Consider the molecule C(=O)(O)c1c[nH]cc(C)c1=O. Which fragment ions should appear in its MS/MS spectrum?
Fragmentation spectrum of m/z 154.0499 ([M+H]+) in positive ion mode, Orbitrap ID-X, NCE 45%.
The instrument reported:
HIGH, >30%: 53.0383; 80.0491 [C5H6N+]; 92.0492 [C6H6N+]; 108.0442 [C6H6NO+]; 154.0498 [C7H8NO3+] | MID, 5-30%: 84.0441; 126.0547 [C6H8NO2+]; 136.0392 [C7H6NO2+]
